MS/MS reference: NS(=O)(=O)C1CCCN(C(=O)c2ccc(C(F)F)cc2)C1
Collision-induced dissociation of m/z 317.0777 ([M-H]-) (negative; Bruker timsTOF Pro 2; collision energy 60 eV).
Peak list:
(61.970,0.20) NOS-|(63.963,0.14) O2S-|(78.973,0.38) HNO2S-|(79.981,1.00) H2NO2S-|(87.024,0.05) C7H3-|(107.030,0.31) C7H4F-|(127.037,0.12) C7H5F2-
CCS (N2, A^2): 170.3
